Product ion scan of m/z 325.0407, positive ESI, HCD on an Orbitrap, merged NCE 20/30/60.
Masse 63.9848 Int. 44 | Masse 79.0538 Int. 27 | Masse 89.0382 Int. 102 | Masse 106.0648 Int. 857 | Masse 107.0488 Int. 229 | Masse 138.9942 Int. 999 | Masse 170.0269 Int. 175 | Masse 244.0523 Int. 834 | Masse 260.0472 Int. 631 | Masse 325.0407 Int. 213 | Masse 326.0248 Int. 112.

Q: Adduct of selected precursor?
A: [M+H]+
Q: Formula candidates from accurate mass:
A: C7H12F3N2O7P (0.0 ppm), C13H13N2O4PS (+0.2 ppm), C14H13ClN2O3S (-0.4 ppm), C14H11Cl2FN4 (-3.3 ppm); 55 CHNOPSFCl formulas within 5 ppm
Q: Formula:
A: C14H13ClN2O3S
Q: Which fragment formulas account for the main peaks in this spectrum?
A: 244.0523 C14H11ClNO+; 170.0269 C7H8NO2S+; 138.9942 C7H4ClO+; 107.0488 C7H7O+; 106.0648 C7H8N+
Q: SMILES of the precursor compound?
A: NS(=O)(=O)c1ccc(CNC(=O)c2ccccc2Cl)cc1
